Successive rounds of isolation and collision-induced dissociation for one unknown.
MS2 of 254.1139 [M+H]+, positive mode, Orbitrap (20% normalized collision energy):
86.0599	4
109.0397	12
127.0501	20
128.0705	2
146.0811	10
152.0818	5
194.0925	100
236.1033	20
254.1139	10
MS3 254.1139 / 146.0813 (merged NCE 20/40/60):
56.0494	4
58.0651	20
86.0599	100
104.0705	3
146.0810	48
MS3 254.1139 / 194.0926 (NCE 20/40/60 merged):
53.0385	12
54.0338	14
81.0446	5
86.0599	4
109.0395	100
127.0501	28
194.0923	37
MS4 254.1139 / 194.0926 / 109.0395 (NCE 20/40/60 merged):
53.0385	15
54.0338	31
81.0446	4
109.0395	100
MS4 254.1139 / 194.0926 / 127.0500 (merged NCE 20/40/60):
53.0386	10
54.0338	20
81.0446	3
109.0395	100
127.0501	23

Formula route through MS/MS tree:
C11H16N3O4+, minus C5H4N2O gives C6H12NO3+
C11H16N3O4+, minus C2H4O2 gives C9H12N3O2+, minus C4H7NO gives C5H5N2O+
Molecular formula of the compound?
C11H15N3O4
Canonical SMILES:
Cc1cn[nH]c1C(=O)N1CCOCC1CC(=O)O
